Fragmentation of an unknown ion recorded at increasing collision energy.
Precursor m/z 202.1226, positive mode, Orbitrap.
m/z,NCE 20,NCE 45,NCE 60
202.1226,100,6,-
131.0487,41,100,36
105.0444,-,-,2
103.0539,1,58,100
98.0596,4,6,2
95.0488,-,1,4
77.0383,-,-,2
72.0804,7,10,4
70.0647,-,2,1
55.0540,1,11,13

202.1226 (C13H16NO+) is most intense at low collision energy but is overtaken by 103.0539 (C8H7+) at high collision energy.
adduct	[M+H]+
formula	C13H15NO
class	Phenylpropanoids and polyketides / Cinnamic acids and derivatives
np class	Alkaloids > Lysine alkaloids > Piperidine alkaloids
smiles	O=C(C=Cc1ccccc1)N1CCCC1
name	1-Cinnamoylpyrrolidine
